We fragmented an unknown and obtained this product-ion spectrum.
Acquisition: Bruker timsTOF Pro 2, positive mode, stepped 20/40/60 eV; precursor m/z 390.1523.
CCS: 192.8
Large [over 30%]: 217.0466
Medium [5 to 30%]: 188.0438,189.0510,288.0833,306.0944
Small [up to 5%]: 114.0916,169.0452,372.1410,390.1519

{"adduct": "[M+H]+", "formula": "C21H21F2NO4", "smiles": "O=C(O)CCN(C(=O)c1ccc(-c2ccc(F)cc2)cc1F)C1CCOCC1"}
